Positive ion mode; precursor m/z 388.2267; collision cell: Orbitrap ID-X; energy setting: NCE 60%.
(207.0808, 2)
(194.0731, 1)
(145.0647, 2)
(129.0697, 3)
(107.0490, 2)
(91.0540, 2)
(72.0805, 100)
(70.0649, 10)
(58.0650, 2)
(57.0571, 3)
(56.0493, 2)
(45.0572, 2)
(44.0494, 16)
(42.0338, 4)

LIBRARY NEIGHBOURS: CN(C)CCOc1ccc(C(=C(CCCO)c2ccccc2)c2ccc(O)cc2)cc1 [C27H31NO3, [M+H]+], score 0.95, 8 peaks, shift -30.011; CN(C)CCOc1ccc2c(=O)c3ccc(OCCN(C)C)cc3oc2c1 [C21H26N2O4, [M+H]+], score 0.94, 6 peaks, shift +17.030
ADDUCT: [M+H]+
FORMULA: C26H29NO2
CLASS: Stilbenes
NP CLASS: Shikimates and Phenylpropanoids > Flavonoids
SMILES: CCC(=C(c1ccc(O)cc1)c1ccc(OCCN(C)C)cc1)c1ccccc1
NAME: 4-Hydroxytamoxifen
REPORTED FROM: Penicillium aurantiacobrunneum
